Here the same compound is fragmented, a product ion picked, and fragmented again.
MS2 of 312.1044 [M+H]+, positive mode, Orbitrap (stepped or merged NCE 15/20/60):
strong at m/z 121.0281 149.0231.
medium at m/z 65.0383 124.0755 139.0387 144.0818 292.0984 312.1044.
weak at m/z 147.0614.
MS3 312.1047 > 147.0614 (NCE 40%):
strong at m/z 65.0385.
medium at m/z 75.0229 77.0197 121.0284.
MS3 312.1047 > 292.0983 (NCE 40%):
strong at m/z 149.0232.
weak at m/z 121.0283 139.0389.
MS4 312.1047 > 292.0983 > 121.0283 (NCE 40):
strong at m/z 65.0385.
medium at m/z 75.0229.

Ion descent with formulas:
C15H16F2NO4+ -(C8H7NO3)-> C7H9F2O+
C15H16F2NO4+ -(FH)-> C15H15FNO4+ -(C8H10FNO2)-> C7H5O2+
Neutral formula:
C15H15F2NO4
Translate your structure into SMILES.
C12(CNC(=O)c3cccc(C(=O)O)c3)OCCCC1C2(F)F
